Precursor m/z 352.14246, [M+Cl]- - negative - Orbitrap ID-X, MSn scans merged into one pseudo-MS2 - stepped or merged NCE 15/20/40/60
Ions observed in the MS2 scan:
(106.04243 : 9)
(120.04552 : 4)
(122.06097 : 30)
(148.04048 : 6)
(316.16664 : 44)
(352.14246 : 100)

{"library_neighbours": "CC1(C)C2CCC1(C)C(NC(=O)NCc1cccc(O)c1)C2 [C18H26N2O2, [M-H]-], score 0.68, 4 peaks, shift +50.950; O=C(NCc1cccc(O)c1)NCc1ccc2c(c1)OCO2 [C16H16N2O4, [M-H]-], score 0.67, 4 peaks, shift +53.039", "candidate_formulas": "C11H24N7O2P (+0.5 ppm), C14H27ClF3NO (-0.8 ppm), C10H20FN9O2 (+2.1 ppm), C17H23N3O3 (-2.8 ppm), C8H25FN7O3P (-3.1 ppm); 13 CHNOPSFCl formulas within 5 ppm", "formula": "C17H23N3O3", "precursor_ion": "C17H23ClN3O3-", "fragments": "316.16664 C17H22N3O3-; 148.04048 C8H6NO2-; 122.06097 C7H8NO-; 120.04552 C7H6NO-", "smiles": "O=C(NCc1cccc(O)c1)NC1CCN(C(=O)C2CC2)CC1"}
